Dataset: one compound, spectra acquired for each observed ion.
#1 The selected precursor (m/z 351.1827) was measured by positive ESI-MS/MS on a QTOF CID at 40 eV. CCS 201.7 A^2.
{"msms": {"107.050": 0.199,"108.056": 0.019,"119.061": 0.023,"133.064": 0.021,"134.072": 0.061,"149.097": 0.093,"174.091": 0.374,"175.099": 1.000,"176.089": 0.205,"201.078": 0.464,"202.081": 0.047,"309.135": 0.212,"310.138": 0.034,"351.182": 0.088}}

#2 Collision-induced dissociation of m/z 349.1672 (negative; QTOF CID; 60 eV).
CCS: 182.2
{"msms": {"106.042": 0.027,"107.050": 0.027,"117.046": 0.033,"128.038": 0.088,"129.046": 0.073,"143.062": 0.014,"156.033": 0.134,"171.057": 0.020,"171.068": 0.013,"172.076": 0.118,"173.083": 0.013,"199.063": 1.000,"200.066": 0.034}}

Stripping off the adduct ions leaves 350.1754 from 351.1827 as [M+H]+; 350.1745 from 349.1672 as [M-H]-.
Give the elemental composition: C20H22N4O2. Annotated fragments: from the [M+H]+ precursor, 309.135 C17H17N4O2+, 201.078 C10H9N4O+, 175.099 C9H11N4+, 174.091 C11H12NO+, 107.050 C7H7O+. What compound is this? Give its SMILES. CCCOc1cccc(CC(=O)Nc2ccc(-c3nc(C)n[nH]3)cc2)c1.
